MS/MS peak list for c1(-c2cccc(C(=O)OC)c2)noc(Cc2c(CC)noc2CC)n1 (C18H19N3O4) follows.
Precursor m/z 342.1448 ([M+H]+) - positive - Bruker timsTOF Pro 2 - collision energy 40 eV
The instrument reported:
# HIGH, above 30% of base peak
117.0452 135.0448 145.0407 203.0460
# MID, 5-30%
82.0657 83.0495 90.0345 103.0183 110.0605 120.0209 138.0920
